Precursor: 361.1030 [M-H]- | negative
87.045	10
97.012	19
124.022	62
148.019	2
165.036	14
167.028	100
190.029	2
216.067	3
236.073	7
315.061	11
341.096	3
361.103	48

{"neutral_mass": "362.1100", "candidate_formulas": "C18H19FN2O3S (+0.6 ppm), C14H19FN2O8 (-6.3 ppm), C15H20ClF5O2 (+8.5 ppm), C10H20F2N4O6S (+8.6 ppm); 116 CHNOPSFCl formulas within 10 ppm", "formula": "C18H19FN2O3S", "smiles": "n1csc(C(=O)NC(CC(=O)OCC)c2ccc(F)cc2)c1C1CC1", "instrument": "Bruker timsTOF Pro 2", "collision_energy": "20 eV", "ccs": "186.9"}
